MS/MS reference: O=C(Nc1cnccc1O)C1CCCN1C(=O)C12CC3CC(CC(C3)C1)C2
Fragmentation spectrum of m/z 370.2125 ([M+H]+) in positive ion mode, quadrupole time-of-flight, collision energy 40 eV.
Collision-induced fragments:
above 30% of base peak at m/z 135.1178 [C10H15+].
5-30% at m/z 232.1706 [C15H22NO+] 260.1655 [C16H22NO2+].
below 5% at m/z 163.1130 [C11H15O+] 190.0984 [C10H12N3O+].
Ion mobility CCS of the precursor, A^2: 193.5
